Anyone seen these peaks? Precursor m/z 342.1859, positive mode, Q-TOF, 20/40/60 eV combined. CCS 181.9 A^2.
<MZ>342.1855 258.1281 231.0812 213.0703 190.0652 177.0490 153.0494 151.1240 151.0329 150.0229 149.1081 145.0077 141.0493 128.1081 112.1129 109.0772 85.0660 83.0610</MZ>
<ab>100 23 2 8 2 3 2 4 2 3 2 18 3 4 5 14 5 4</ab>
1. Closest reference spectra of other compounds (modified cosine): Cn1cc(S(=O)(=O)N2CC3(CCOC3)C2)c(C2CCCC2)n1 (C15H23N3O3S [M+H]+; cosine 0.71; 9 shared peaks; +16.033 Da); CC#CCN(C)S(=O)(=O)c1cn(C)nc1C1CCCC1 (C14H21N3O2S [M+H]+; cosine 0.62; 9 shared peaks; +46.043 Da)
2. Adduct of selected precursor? [M+H]+
3. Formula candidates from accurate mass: C16H27N3O3S (+3.8 ppm), C13H23N7O4 (-7.4 ppm), C17H28NO4P (+8.9 ppm); 37 CHNOPSFCl formulas within 10 ppm
4. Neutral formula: C16H27N3O3S
5. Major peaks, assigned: 258.1281 C11H20N3O2S+; 213.0703 C9H13N2O2S+; 151.1240 C9H15N2+; 145.0077 C4H5N2O2S+; 112.1129 C7H14N+; 109.0772 C6H9N2+; 85.0660 C5H9O+; 83.0610 C4H7N2+
6. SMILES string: CCN(C1CCCOC1)S(=O)(=O)c1cn(C)nc1C1CCCC1
7. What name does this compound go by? 3-cyclopentyl-N-ethyl-1-methyl-N-(oxan-3-yl)-1H-pyrazole-4-sulfonamide
